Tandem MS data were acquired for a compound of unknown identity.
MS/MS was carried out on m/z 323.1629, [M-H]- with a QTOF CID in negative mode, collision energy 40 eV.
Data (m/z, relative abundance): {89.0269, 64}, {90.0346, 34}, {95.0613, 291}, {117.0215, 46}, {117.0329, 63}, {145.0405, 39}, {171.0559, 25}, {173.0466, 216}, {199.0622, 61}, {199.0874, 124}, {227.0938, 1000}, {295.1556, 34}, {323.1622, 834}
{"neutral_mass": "324.1699", "precursor_ion": "C17H19N6O-", "fragments": "227.0938 C12H11N4O-, 173.0466 C8H5N4O-, 95.0613 C5H7N2-", "formula": "C17H20N6O", "rdbe": "11", "groups": "amide, benzene ring, piperidine, pyrazole", "smiles": "Cc1cc(C)n(C2CCCN(C(=O)c3ccc4[nH]nnc4c3)C2)n1"}
